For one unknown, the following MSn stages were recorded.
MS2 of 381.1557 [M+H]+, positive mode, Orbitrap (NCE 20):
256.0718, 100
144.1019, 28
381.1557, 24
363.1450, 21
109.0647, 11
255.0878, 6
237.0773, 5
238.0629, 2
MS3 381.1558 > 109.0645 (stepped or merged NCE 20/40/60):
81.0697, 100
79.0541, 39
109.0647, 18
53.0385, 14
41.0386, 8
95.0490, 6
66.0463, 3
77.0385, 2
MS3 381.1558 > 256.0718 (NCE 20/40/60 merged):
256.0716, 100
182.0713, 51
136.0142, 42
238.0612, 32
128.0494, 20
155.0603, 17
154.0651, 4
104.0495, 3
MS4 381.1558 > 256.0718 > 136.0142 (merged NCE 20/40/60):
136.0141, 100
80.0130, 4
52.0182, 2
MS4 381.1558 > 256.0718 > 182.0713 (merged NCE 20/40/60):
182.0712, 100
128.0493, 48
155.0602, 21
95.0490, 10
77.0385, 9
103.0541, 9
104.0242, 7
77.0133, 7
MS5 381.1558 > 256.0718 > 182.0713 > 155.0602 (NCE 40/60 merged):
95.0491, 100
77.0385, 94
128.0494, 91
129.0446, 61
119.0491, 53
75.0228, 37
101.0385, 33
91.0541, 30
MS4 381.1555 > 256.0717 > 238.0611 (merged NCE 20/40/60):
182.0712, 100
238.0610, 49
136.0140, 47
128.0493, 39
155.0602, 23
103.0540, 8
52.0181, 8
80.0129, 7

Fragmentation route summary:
C20H21N4O4+ -(C13H12N4O3)-> C7H9O+
Q: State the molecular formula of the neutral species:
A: C20H20N4O4
Q: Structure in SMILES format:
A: O=C(NC1CCCCC1C(=O)O)c1c[nH]n2c(=O)cc(-c3ccccc3)nc12
